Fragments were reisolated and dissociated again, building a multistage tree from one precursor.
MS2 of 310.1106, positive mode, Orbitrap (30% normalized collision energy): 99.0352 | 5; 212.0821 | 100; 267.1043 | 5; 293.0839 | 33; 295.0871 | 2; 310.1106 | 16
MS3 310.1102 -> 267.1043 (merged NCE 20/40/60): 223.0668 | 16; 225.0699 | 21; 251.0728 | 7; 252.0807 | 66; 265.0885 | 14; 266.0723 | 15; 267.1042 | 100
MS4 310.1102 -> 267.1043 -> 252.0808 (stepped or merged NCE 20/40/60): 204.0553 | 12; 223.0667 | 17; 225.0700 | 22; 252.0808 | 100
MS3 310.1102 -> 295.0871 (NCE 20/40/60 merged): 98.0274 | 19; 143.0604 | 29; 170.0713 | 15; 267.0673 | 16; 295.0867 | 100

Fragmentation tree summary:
C16H13FN5O+ -(CHNO)-> C15H12FN4+ -(CH3)-> C14H9FN4+
C16H13FN5O+ -(CH3)-> C15H10FN5O+
adduct: [M+H]+
formula: C16H12FN5O
smiles: CC1(c2ncncc2F)NC(=O)c2cc(-c3cn[nH]c3)ccc21
